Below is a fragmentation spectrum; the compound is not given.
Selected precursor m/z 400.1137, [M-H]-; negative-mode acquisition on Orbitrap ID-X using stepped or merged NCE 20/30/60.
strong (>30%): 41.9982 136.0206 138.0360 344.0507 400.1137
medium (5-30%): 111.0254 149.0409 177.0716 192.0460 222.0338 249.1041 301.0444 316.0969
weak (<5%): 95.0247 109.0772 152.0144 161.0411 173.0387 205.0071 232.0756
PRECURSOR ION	C20H19FN3O3S-
DIAGNOSTIC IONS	41.9982 = cyanate
FORMULA	C20H20FN3O3S
RDBE	12
SMILES	Fc1ccc2c(c1)OC(C)(C)CC2NC(=O)CCc1nc(-c2cccs2)no1
